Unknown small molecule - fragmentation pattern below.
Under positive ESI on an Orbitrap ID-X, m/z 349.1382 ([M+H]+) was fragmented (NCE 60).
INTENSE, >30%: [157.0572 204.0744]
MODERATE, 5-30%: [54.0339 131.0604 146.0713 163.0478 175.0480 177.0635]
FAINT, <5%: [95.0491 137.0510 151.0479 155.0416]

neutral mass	348.1310
fragments	204.0744 C8H9F3N3+; 177.0635 C7H8F3N2+; 175.0480 C7H6F3N2+; 163.0478 C6H6F3N2+; 157.0572 C7H7F2N2+; 155.0416 C7H5F2N2+; 146.0713 C8H8N3+; 54.0339 C3H4N+
formula	C16H15F3N6
smiles	C(F)(F)(F)c1cc2n(n1)CCN(Cc1nncn1-c1ccccc1)C2
